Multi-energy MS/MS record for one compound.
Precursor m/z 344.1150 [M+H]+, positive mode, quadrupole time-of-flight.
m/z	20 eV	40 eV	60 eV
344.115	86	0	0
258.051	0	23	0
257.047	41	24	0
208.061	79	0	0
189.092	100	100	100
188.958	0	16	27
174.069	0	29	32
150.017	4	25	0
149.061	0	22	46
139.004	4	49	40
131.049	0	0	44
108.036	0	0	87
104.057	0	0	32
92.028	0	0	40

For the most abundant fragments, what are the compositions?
257.047 C14H9O5+, 208.061 C10H10NO4+, 189.092 C12H13O2+, 174.069 C11H10O2+, 150.017 C7H4NO3+, 149.061 C9H9O2+, 139.004 C6H3O4+, 131.049 C9H7O+
Formula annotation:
C18H17NO6
Give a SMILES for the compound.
O=C(O)c1coc(C(=O)N2CCCC2c2cccc3c2OCCO3)c1
Common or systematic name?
5-[2-(2,3-dihydro-1,4-benzodioxin-5-yl)pyrrolidine-1-carbonyl]furan-3-carboxylic acid
